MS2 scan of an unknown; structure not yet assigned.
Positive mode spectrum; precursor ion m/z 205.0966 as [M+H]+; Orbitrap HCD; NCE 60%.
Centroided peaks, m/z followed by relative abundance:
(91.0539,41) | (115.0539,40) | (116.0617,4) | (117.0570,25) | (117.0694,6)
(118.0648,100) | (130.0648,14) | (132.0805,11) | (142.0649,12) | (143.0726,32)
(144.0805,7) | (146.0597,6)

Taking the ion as [M+H]+, the neutral mass is 205.0966 - 1.0073 = 204.0893 Da.
How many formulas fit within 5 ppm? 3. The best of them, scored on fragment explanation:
C6H13ClN6 +1.5 ppm, 0%
C11H12N2O2 -2.7 ppm, 100%
C6H12F4N2O +3.7 ppm, 0%
Result: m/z 118.0648 explained (C8H8N+, C11H12N2O2); not explained (C6H13ClN6).
best_formula=C11H12N2O2 ppm_error=-2.7 rdbe=7
Observed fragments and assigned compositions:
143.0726 C10H9N+, loss of CH4NO2
142.0649 C10H8N+, loss of CH5NO2
132.0805 C9H10N+, loss of C2H3NO2
130.0648 C9H8N+, loss of glycine (C2H5NO2); indolylmethyl (quinolinium)
118.0648 C8H8N+, loss of C3H5NO2
117.0570 C8H7N+, loss of C3H6NO2
115.0539 C9H7+, loss of C2H6N2O2
Fragmentation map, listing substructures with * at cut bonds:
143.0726 *C(*)Cc1c[nH]c2ccccc12
142.0649 *C(*)Cc1c[nH]c2ccccc12
132.0805 *Cc1c[nH]c2ccccc12
130.0648 *Cc1c[nH]c2ccccc12
Which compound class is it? Indolyl carboxylic acids and derivatives
List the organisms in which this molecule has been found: Atractylodes lancea, Solanum lycopersicum, Caenorhabditis elegans and others
Answer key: L-tryptophan (C11H12N2O2); SMILES NC(Cc1c[nH]c2ccccc12)C(=O)O
